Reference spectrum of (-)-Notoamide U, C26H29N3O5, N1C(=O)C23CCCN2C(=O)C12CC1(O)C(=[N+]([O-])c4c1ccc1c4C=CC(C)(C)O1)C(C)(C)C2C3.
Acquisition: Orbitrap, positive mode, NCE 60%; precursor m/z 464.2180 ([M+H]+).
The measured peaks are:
387.1717 351 C24H23N2O3+
350.1522 118
215.0580 113 C12H9NO3+
188.1068 99 C12H14NO+
186.0916 301 C12H12NO+
176.1072 999 C11H14NO+
165.0659 159 C8H9N2O2+
148.1120 217 C10H14N+
